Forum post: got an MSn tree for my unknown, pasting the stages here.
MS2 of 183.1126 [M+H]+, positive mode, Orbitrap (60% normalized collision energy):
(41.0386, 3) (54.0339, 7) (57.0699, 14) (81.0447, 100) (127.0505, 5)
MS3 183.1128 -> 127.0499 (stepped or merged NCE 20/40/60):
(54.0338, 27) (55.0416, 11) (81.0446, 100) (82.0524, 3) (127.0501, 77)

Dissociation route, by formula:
C9H15N2O2+ -(C4H8)-> C5H7N2O2+
FORMULA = C9H14N2O2
SMILES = CC(C)(C)n1cc(CC(=O)O)cn1
